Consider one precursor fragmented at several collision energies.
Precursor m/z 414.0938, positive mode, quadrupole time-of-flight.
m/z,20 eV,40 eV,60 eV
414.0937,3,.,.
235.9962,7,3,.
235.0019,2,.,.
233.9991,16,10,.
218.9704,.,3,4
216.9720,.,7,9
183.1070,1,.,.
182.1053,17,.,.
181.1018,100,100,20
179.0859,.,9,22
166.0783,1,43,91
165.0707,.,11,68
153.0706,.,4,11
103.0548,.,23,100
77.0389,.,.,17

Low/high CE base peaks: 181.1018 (C14H13+) / 103.0548 (C8H7+).
- which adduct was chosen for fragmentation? [M+H]+
- Assign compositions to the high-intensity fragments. 233.9991 C8H9ClNO3S+; 181.1018 C14H13+; 179.0859 C14H11+; 103.0548 C8H7+; 77.0389 C6H5+
- MolecularFormula: C22H20ClNO3S
- Please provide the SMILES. CS(=O)(=O)c1ccc(Cl)c(C(=O)NC(Cc2ccccc2)c2ccccc2)c1
